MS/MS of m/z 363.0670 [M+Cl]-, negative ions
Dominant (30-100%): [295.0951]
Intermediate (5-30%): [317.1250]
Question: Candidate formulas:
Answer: C18H17ClN2O2 (-0.8 ppm), C16H21FO2S2 (+2.7 ppm), C13H17ClF4N2O (+3.2 ppm), C13H20ClF3N2S (-3.6 ppm), C8H17F5N4O2S (-5.0 ppm); 32 CHNOPSFCl formulas within 5 ppm
Question: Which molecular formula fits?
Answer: C18H17ClN2O2
Question: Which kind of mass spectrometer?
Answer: Orbitrap ID-X
Question: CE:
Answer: NCE 20%
